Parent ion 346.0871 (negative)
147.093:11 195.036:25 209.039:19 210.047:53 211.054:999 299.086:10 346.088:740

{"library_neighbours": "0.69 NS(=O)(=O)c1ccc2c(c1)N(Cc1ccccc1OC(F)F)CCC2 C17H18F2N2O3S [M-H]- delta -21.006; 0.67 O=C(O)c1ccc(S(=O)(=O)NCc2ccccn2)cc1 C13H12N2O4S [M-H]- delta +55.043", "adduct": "[M-H]-", "candidate_formulas": "C16H17N3O4S (+1.2 ppm), C8H17Cl2F2N9 (-2.4 ppm), C9H11F6N7O (+4.2 ppm), C20H9N7 (+7.0 ppm); 86 CHNOPSFCl formulas within 10 ppm", "formula": "C16H17N3O4S", "groups": "aniline nitrogen, nitro, sulfonamide, benzene ring", "smiles": "NS(=O)(=O)c1ccc2c(c1)N(Cc1ccccc1[N+](=O)[O-])CCC2", "name": "1-[(2-nitrophenyl)methyl]-1,2,3,4-tetrahydroquinoline-7-sulfonamide", "instrument": "Bruker timsTOF Pro 2", "collision_energy": "20 eV", "ccs": "181.7"}
